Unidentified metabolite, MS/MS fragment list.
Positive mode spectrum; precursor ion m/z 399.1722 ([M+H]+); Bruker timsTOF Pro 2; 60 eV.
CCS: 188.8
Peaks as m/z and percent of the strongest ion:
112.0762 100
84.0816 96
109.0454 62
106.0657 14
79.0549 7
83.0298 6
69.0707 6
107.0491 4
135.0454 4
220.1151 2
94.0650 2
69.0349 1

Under [M+H]+, neutral M equals 399.1722 - 1.0073 = 398.1649 Da.
The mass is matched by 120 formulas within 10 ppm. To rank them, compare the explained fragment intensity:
C15H23FN8O2S +0.1 ppm, 100%
C17H26F4N2O2S -0.5 ppm, 100%
C19H24F2N2O5 -1.0 ppm, 100%
C22H23FN2O4 +1.9 ppm, 100%
C12H21F3N8O4 +2.9 ppm, 100%
Fragment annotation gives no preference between C22H23FN2O4 and C19H24F2N2O5; C22H23FN2O4 is the formula (+1.9 ppm, RDBE 12).
Annotated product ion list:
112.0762 C6H10NO+, loss of C16H14FNO3
109.0454 C7H6F+, loss of C15H18N2O4; fluorobenzyl
106.0657 C7H8N+, loss of C15H16FNO4
84.0816 C5H10N+, loss of C17H14FNO4; tetrahydropyridinium (piperidine type)
69.0707 C5H9+, loss of C17H15FN2O4
Give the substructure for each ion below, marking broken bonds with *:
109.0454 *Cc1ccc(F)cc1
106.0657 *NC(*)c1ccccc1
84.0816 *C1CCCN(*)C1
With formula C22H23FN2O4, the structure that explains the spectrum is O=C(NC(C(=O)O)c1ccccc1)C1CCCN(C(=O)Cc2ccc(F)cc2)C1.
